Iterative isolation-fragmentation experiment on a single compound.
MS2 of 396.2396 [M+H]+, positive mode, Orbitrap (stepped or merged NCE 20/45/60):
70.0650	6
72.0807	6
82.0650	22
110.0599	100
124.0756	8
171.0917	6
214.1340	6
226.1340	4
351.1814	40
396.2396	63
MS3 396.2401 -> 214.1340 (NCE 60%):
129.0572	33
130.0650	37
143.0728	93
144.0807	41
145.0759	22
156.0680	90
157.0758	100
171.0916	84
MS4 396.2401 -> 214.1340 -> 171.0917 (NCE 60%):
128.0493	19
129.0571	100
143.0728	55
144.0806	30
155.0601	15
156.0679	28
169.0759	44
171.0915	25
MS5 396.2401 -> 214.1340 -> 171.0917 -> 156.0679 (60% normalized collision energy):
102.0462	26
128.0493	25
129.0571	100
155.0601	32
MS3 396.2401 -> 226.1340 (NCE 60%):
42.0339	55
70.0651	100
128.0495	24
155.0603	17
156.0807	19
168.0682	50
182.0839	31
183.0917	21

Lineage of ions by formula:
C22H30N5O2+ -(C9H14N2O2)-> C13H16N3+ -(C2H5N)-> C11H11N2+ -(CH3)-> C10H8N2+
C22H30N5O2+ -(C8H14N2O2)-> C14H16N3+
1. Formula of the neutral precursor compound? C22H29N5O2
2. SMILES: CN(C)CCN1CC(C(=O)N2CCN(c3ccnc4ccccc34)CC2)CC1=O
